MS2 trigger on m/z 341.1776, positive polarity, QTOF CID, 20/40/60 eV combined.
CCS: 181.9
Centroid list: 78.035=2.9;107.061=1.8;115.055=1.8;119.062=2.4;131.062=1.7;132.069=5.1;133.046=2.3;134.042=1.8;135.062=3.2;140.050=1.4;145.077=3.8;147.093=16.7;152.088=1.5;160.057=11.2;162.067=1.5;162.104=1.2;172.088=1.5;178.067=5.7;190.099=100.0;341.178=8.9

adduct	[M+H]+
formula	C19H21FN4O
smiles	O=C(NC1CCN(c2ccccn2)C1)N1CCc2ccc(F)cc2C1
